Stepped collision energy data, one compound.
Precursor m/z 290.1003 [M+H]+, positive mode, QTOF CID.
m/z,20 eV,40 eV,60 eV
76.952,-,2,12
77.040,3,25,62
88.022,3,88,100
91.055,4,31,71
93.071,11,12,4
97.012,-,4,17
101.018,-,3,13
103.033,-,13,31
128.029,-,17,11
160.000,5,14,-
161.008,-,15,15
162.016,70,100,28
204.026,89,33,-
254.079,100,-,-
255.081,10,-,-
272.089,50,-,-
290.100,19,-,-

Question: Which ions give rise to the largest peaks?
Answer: 272.089 C11H18N3OS2+, 254.079 C11H16N3S2+, 204.026 C6H10N3OS2+, 162.016 C4H8N3S2+, 160.000 C4H6N3S2+, 128.029 C4H6N3S+, 97.012 C5H5S+, 93.071 C7H9+
Question: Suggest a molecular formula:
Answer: C11H19N3O2S2
Question: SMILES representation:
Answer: n1nc(SCC(O)CC2(O)CCC2)sc1NCC
